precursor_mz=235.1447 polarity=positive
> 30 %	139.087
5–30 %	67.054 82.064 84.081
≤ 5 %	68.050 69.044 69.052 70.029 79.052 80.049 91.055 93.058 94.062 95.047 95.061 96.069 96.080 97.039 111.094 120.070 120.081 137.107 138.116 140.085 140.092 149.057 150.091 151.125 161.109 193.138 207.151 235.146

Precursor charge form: [M+H-NH3]+. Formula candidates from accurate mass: C10H22FN3O3 (-2.2 ppm), C13H21N3O2 (+2.4 ppm), C12H26ClNO2 (-4.9 ppm); 5 CHNOPSFCl formulas within 10 ppm. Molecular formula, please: C13H21N3O2. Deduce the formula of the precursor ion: C13H19N2O2+. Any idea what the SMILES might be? NC1(CC(=O)N2CCN(C3CC3)C(=O)C2)CCC1. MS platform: Bruker timsTOF Pro 2. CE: 40 eV. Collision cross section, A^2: 155.0.
